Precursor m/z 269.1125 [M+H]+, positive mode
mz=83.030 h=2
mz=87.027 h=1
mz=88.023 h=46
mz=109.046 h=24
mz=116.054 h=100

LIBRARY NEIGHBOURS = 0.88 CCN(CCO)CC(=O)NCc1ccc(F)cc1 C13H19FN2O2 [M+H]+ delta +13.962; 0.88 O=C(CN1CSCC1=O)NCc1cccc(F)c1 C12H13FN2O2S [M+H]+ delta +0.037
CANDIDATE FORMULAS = C10H18F2N2O2S (-1.8 ppm), C13H17FN2OS (+2.5 ppm), C12H16N2O5 (-2.6 ppm); 24 CHNOPSFCl formulas within 10 ppm
FORMULA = C13H17FN2OS
FRAGMENTS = 116.054 C5H10NS+; 109.046 C7H6F+; 88.023 C3H6NS+
GROUPS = amide; tertiary amine; thioether; benzene ring; aryl fluoride
SMILES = O=C(CN1CCSCC1)NCc1ccc(F)cc1
NAME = N-[(4-fluorophenyl)methyl]-2-(thiomorpholin-4-yl)acetamide
INSTRUMENT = Bruker timsTOF Pro 2
COLLISION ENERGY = 40 eV
CCS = 166.8
